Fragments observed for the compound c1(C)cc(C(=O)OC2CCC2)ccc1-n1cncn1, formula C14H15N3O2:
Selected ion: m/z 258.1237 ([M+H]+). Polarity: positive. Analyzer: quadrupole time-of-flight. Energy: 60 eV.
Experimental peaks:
> 30 %: [77.040	107.050	131.062]
5–30 %: [79.055	89.039	91.055	106.066	116.050	118.053	133.076	135.045	204.077]
